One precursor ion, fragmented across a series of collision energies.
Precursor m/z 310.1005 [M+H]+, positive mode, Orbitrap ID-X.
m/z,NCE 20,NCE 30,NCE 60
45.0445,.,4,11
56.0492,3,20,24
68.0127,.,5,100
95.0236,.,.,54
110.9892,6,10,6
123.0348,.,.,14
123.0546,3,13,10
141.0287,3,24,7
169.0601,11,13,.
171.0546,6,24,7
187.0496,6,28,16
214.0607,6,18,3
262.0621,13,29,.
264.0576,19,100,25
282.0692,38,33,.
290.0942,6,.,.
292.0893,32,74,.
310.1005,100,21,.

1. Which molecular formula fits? C14H13F2N3O3
2. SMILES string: CCOc1cc(C(=O)Nc2cccc(OC(F)F)c2)ncn1
